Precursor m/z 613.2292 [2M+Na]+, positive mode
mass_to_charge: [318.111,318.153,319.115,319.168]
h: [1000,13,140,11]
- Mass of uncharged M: 295.1208
- Anyone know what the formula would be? C18H17NO3
- Parent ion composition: C36H34N2NaO6+
- Which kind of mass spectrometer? Bruker timsTOF Pro 2
- Collision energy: 40 eV
- Collision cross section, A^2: 256.6
